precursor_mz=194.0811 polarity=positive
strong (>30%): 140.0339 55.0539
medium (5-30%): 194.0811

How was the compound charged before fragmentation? [M+H]+. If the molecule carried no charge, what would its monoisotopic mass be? 193.0739. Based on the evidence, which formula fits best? C10H11NO3. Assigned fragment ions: 140.0339 C6H6NO3+, 55.0539 C4H7+. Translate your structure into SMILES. O=C(O)c1ccnc(OC2CCC2)c1. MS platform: Orbitrap ID-X. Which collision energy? NCE 15.
